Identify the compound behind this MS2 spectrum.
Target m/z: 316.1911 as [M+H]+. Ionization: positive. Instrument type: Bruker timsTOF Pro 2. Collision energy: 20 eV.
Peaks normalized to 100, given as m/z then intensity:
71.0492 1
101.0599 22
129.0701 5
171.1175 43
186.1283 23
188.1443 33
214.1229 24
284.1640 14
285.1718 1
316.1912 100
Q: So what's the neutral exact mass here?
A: 315.1834
Q: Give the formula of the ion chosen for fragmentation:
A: C19H26NO3+
Q: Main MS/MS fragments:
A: 284.1640 C18H22NO2+, 214.1229 C14H16NO+, 188.1443 C13H18N+, 186.1283 C13H16N+, 171.1175 C13H15+, 129.0701 C10H9+, 101.0599 C5H9O2+
Q: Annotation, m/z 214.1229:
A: C14H16NO+
Q: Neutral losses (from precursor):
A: CH4O (methanol) to 284.1640
Q: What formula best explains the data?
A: C19H25NO3
Q: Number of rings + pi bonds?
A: 8
Q: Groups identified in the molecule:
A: amide; methoxy; benzene ring
Q: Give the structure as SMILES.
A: COC1(C(=O)N2Cc3ccccc3C3(CCCC3)C2)CCOC1
